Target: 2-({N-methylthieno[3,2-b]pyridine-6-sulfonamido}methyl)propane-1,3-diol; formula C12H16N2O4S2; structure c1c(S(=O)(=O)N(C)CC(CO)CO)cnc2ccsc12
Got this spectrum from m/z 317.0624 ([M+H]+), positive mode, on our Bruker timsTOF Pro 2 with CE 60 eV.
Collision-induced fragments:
    135.0142: 84% [C7H5NS+]
    134.0067: 100% [C7H4NS+]
    124.0223: 6%
    123.0141: 4%
    108.0037: 5%
    106.9953: 7%
    92.0497: 3%
    91.0423: 5%
    90.0344: 9%
